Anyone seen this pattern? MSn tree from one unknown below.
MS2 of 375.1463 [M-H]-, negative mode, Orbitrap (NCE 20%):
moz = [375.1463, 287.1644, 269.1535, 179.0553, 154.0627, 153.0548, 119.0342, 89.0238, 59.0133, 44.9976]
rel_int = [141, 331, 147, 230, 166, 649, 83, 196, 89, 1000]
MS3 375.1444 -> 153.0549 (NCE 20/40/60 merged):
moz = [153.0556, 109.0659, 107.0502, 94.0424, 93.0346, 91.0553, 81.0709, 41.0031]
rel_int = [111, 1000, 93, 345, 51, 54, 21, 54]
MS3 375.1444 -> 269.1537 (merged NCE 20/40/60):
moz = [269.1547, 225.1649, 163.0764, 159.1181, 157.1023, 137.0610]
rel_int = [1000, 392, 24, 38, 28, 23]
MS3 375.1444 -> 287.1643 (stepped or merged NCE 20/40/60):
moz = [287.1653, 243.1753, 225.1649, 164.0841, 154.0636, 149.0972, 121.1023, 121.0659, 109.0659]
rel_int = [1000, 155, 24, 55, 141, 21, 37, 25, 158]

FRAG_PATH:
C20H23O7- -(C12H14O4)-> C8H9O3-
C20H23O7- -(C2H2O5)-> C18H21O2-
C20H23O7- -(C2O4)-> C18H23O3-
1. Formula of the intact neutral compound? C20H24O7
2. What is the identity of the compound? Demethoxydeacetoxypseudolaric acid b
3. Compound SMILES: CC(=CC=CC1(C)OC(=O)C23CC=C(C(=O)O)CCC2(O)C1CC3)C(=O)O
